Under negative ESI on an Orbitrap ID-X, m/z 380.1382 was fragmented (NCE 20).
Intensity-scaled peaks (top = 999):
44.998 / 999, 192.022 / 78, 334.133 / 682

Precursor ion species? [M+HCOO]-. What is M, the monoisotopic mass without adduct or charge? 335.1401. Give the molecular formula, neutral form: C17H22ClN3O2. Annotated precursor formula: C18H23ClN3O4-. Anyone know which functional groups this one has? lactam, urea, benzene ring, piperidine, aryl chloride. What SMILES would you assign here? c1cc(N2CC(NC(=O)N3CCCC(C)C3)CC2=O)ccc1Cl.
